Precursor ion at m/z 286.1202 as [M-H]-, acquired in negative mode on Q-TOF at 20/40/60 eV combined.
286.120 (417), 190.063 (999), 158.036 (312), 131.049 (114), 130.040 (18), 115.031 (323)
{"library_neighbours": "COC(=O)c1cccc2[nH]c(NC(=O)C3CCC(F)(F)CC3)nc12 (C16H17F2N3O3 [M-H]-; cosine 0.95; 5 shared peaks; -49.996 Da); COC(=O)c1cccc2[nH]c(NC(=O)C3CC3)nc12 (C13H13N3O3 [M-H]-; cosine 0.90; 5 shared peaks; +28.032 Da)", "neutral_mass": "287.1270", "formula": "C15H17N3O3", "groups": "ester; amide; methoxy; benzene ring; imidazole", "smiles": "COC(=O)c1cccc2[nH]c(NC(=O)C3CC(C)C3)nc12"}
